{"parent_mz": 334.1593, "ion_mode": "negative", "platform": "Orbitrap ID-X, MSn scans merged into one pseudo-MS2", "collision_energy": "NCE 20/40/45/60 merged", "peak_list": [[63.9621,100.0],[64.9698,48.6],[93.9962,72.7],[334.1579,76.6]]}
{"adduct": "[M-H]-", "precursor_ion": "C17H24N3O2S-", "formula": "C17H25N3O2S", "rdbe": "7", "class": "Indoles and derivatives / Indoles", "groups": "tertiary amine; sulfonamide; benzene ring; indole; piperidine", "smiles": "CNS(=O)(=O)CCc1ccc2[nH]cc(C3CCN(C)CC3)c2c1", "name": "naratriptan"}
